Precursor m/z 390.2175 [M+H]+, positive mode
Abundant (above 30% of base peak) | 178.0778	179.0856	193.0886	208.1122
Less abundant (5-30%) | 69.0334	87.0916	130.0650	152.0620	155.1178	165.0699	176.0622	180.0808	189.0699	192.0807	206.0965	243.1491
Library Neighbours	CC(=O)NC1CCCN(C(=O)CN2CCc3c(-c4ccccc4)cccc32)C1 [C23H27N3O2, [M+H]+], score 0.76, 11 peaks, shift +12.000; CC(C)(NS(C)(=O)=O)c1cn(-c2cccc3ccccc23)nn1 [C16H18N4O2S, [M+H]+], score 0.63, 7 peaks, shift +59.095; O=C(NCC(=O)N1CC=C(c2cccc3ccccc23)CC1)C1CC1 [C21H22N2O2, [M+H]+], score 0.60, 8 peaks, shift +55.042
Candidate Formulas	C24H27N3O2 (-0.3 ppm), C16H29ClFN7O (-1.0 ppm), C11H32ClN9O2S (+3.6 ppm); 30 CHNOPSFCl formulas within 5 ppm
Formula	C24H27N3O2
Smiles	O=C(C1CC1)N1CCN(C(=O)C(c2ccccc2)N2CCc3ccccc32)CC1
Instrument	Orbitrap ID-X, MSn scans merged into one pseudo-MS2
Collision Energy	stepped or merged NCE 20/30/40/60
